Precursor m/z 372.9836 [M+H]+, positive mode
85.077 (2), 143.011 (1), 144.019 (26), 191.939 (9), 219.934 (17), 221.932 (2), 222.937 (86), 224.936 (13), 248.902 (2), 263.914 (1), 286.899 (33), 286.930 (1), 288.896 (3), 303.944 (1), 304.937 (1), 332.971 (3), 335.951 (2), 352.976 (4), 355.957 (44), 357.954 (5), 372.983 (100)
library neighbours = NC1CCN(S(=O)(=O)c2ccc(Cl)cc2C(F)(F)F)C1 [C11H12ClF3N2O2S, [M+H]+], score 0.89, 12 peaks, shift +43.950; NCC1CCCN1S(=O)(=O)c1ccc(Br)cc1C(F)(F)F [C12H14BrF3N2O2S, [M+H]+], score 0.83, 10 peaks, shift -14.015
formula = C11H12BrF3N2O2S
fragments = 355.957 C11H10BrF3NO2S+; 352.976 C11H12BrF2N2O2S+; 286.899 C7H3BrF3O2S+; 222.937 C7H3BrF3+; 144.019 C7H3F3+
smiles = NC1CCN(S(=O)(=O)c2ccc(Br)cc2C(F)(F)F)C1
instrument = Bruker timsTOF Pro 2
collision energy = 20/40/60 eV combined
ccs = 169.6
